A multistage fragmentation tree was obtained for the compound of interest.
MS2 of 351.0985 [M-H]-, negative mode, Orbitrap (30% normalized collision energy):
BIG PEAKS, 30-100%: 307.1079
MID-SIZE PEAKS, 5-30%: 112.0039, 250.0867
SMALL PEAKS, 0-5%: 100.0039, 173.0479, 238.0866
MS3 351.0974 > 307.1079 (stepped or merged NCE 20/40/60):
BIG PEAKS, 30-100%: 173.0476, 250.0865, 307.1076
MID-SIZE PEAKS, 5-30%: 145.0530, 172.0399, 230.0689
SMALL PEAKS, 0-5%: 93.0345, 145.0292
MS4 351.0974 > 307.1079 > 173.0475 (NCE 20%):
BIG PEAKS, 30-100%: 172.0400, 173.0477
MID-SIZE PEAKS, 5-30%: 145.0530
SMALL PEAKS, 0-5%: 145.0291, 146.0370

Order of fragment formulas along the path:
C19H15N2O5- -(CO2)-> C18H15N2O3- -(C8H8NO)-> C10H7NO2-
Formula: C19H16N2O5
Class: Amino acids, peptides, and analogues
Smiles: Cc1nc(C(=O)NCC(=O)O)c(O)c2ccc(Oc3ccccc3)cc12
Name: Roxadustat
